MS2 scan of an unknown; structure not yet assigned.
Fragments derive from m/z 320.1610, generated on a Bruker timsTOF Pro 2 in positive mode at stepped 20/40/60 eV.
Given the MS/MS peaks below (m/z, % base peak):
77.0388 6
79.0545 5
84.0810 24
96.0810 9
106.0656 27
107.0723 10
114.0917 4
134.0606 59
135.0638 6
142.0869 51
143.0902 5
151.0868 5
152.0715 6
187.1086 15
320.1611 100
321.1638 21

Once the [M+H]+ adduct is accounted for, M = 320.1610 - 1.0073 = 319.1537 Da.
With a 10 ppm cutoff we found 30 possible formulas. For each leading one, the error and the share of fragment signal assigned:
C9H21N9O2S -0.5 ppm, 88%
C16H21N3O4 +1.6 ppm, 86%
C10H22N7O3P +4.9 ppm, 86%
Tie-break: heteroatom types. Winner C16H21N3O4 (+1.6 ppm, RDBE 8); runner-up C9H21N9O2S needs more element kinds.
Breaking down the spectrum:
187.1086 C8H15N2O3+, loss of C8H7NO
142.0869 C7H12NO2+, loss of C9H10N2O2
134.0606 C8H8NO+, loss of C8H14N2O3
106.0656 C7H8N+, loss of C9H14N2O4
96.0810 C6H10N+, loss of C10H12N2O4
84.0810 C5H10N+, loss of C11H12N2O4
77.0388 C6H5+, loss of C10H17N3O4
Fragment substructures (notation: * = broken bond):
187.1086 *NC1CCCCN(CC(=O)O)C1=O
134.0606 *C(=O)Cc1ccc(C)nc1
106.0656 *Cc1ccc(C)nc1
The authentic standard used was 2-{3-[2-(6-methylpyridin-3-yl)acetamido]-2-oxoazepan-1-yl}acetic acid, C16H21N3O4, SMILES O=C(O)CN1CCCCC(NC(=O)Cc2ccc(C)nc2)C1=O.
